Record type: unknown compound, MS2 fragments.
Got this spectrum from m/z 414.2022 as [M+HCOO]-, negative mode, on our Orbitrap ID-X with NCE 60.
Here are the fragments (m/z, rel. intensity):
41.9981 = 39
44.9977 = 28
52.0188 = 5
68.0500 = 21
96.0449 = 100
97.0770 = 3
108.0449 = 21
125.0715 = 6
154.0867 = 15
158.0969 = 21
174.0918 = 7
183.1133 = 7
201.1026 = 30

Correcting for [M+HCOO]-, the parent compound comes out at 414.2022 - 44.9982 = 369.2040 Da.
My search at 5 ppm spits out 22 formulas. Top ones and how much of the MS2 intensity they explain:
C15H28N7O2P -0.6 ppm, 100%
C14H24FN9O2 +0.8 ppm, 100%
C16H28ClN7O -1.1 ppm, 100%
C21H27N3O3 -3.4 ppm, 100%
C17H23N9O +3.9 ppm, 100%
Tied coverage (C21H27N3O3 / C17H23N9O). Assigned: C21H27N3O3 | -3.4 ppm | RDBE 10
Breaking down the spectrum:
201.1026 C12H13N2O-, loss of C10H15NO4
158.0969 C11H12N-, loss of C11H16N2O5
154.0867 C8H12NO2-, loss of C14H16N2O3
108.0449 C6H6NO-, loss of C16H22N2O4
96.0449 C5H6NO-, loss of C17H22N2O4
68.0500 C4H6N-, loss of C18H22N2O5
41.9981 CNO-, loss of C21H28N2O4; cyanate
Here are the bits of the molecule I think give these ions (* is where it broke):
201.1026 *N(*)C(=O)Cc1c[nH]c2c(CC)cccc12
158.0969 *Cc1c[nH]c2c(CC)cccc12
Confirmed: C(C)c1cccc2c(CC(=O)N3CCC4(CC3)NC(=O)C(CC)O4)c[nH]c12 (C21H27N3O3).
